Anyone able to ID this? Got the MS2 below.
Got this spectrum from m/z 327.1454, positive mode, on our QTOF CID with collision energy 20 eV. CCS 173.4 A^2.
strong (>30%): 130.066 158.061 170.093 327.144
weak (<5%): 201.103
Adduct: [M+H]+. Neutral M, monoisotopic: 326.1379. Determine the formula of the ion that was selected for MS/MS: C17H19N4O3+. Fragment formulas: 170.093 C7H12N3O2+; 158.061 C10H8NO+; 130.066 C9H8N+. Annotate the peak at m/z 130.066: C9H8N+. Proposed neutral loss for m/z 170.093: C10H7NO. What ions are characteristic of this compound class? 130.066 = indolylmethyl (quinolinium). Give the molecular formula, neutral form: C17H18N4O3. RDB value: 11. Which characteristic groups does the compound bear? amide; benzene ring; indole; morpholine. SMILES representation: Cc1nnc(C2CN(C(=O)Cc3c[nH]c4ccccc34)CCO2)o1. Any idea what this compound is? 2-(1H-indol-3-yl)-1-[2-(5-methyl-1,3,4-oxadiazol-2-yl)morpholin-4-yl]ethan-1-one.
